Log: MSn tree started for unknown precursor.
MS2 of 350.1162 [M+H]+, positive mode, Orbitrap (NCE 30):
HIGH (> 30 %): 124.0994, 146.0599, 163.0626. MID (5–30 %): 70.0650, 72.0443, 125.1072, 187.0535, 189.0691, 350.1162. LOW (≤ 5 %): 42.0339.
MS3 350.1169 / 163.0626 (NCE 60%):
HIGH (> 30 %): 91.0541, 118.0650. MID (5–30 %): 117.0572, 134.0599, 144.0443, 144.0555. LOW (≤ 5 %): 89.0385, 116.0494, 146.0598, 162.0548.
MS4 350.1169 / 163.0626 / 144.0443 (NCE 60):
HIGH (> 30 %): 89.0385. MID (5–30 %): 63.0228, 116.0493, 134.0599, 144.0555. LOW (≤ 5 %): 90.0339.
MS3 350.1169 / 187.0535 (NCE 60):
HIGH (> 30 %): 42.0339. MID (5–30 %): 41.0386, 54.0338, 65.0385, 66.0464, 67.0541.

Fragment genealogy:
C16H20N3O4S+, minus C7H11N2O2S gives C9H9NO2+, minus H3O gives C9H6NO+
C16H20N3O4S+, minus C9H9NO2 gives C7H11N2O2S+
1. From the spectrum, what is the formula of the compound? C16H19N3O4S
2. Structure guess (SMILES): CCn1nc(C)c(S(=O)(=O)N2CCc3cc(C(=O)O)ccc32)c1C
